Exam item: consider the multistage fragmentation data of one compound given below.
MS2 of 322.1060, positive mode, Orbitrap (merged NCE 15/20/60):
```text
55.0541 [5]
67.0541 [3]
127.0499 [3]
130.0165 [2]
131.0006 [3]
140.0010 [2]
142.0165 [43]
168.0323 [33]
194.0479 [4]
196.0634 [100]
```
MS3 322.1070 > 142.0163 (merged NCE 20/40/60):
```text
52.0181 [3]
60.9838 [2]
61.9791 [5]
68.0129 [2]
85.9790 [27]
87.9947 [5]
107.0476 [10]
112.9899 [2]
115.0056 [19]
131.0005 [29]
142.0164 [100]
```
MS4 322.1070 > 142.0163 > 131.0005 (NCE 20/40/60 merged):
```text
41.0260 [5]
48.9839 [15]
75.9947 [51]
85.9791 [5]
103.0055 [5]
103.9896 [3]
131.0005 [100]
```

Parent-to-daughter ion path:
C14H17ClN5O2+ -(C9H12N2O2)-> C5H5ClN3+
adduct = [M+H]+
formula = C14H16ClN5O2
smiles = COc1cnc(OC2CCN(c3ncc(Cl)cn3)CC2)nc1
name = 5-chloro-2-{4-[(5-methoxypyrimidin-2-yl)oxy]piperidin-1-yl}pyrimidine
